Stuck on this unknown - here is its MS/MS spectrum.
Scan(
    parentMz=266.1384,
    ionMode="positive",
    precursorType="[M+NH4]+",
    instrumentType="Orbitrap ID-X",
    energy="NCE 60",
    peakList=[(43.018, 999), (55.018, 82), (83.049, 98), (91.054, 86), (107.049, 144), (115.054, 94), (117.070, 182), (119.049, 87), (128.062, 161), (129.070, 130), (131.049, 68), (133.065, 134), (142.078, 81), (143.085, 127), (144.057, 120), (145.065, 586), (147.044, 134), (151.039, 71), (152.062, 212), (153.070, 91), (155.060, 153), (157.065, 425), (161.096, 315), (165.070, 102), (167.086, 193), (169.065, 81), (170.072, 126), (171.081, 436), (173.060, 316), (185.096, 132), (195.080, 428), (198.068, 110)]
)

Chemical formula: C14H16O4
What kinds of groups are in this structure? lactone; ketone; phenol; benzene ring
Canonical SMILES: CC(=O)CCCC1Cc2cccc(O)c2C(=O)O1
Identified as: 3-(4-Oxopentyl)-8-hydroxy-3,4-dihydro-1H-2-benzopyran-1-one
